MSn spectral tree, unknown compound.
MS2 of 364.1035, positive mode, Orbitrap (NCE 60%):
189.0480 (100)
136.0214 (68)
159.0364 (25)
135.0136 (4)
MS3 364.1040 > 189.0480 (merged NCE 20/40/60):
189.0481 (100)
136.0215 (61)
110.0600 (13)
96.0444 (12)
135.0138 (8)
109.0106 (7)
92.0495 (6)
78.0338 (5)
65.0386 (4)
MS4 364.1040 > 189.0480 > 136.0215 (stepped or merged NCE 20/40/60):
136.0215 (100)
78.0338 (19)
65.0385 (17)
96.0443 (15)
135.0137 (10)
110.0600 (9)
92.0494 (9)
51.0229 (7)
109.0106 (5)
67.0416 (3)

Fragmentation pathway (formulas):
C16H16F2N5OS+ -(C6H7F2N3O)-> C10H9N2S+ -(C3H3N)-> C7H6NS+
1. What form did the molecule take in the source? [M+H]+
2. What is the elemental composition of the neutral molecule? C16H15F2N5OS
3. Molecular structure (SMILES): Cn1ncc(C(=O)NCCc2nc(-c3ccccn3)cs2)c1C(F)F
